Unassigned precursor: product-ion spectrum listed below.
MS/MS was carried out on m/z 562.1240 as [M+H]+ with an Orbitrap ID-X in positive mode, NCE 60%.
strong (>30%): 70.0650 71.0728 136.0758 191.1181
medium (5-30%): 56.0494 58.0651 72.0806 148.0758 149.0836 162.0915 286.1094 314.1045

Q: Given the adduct [M+H]+, what is the neutral mass? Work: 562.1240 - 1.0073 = 561.1167 Da.
The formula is C23H28BrN7O3S (+1.7 ppm, RDBE 13).
Fragment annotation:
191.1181 C11H15N2O+, loss of C12H14BrN5O2S
162.0915 C10H12NO+, loss of C13H17BrN6O2S
149.0836 C9H11NO+, loss of C14H18BrN6O2S
148.0758 C9H10NO+, loss of C14H19BrN6O2S
136.0758 C8H10NO+, loss of C15H19BrN6O2S
71.0728 C4H9N+, loss of C19H20BrN6O3S
70.0650 C4H8N+, loss of C19H21BrN6O3S
58.0651 C3H8N+, loss of C20H21BrN6O3S
56.0494 C3H6N+, loss of C20H23BrN6O3S
Identity: ALK inhibitor 1, C23H28BrN7O3S, structure c1cccc(Nc2nc(Nc3ccc(N4CCN(C)CC4)cc3OC)ncc2Br)c1S(=O)(=O)NC.
